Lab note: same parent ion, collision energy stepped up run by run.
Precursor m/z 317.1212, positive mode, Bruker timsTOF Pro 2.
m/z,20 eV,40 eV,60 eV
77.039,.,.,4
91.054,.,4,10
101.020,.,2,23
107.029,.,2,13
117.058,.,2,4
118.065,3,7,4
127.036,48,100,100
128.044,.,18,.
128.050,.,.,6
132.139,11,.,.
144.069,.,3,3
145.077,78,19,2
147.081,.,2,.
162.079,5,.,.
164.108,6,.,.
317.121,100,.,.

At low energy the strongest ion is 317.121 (C16H15F2N4O+), but at high energy 127.036 (C7H5F2+) outgrows it.
adduct	[M+H]+
formula	C16H14F2N4O
smiles	OCc1cn(-c2ccc(NCc3ccc(F)c(F)c3)cc2)nn1
